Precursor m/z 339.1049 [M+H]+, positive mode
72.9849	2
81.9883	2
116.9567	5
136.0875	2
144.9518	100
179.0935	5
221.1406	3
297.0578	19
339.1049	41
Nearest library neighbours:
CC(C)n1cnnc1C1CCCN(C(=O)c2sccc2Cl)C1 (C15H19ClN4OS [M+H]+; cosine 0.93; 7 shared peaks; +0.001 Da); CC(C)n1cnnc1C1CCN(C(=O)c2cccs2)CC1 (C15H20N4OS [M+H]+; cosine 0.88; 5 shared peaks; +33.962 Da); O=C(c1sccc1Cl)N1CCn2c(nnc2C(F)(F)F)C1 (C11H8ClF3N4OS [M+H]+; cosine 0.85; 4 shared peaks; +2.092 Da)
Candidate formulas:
C15H19ClN4OS (+2.4 ppm), C17H19FO4S (-3.5 ppm), C15H13F3N4O2 (-4.2 ppm), C9H20F2N2O7S (+5.0 ppm), C8H16ClFN10S (+7.0 ppm); 87 CHNOPSFCl formulas within 10 ppm
What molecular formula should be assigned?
C15H19ClN4OS
Structure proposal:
CC(C)n1cnnc1C1CCN(C(=O)c2sccc2Cl)CC1
Instrument:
Bruker timsTOF Pro 2
CE:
20/40/60 eV combined
CCS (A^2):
173.9
